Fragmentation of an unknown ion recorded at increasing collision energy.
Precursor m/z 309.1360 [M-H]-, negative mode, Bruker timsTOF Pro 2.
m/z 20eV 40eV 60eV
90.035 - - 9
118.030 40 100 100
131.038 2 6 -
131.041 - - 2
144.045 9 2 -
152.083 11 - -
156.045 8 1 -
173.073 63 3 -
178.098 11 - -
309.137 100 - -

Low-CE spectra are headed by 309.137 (C17H17N4O2-); high-CE spectra are headed by 118.030 (C7H4NO-).
{"formula": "C17H18N4O2", "smiles": "Cc1n[nH]c(C)c1CC(=O)N1CC(Oc2ccc(C#N)cc2)C1"}
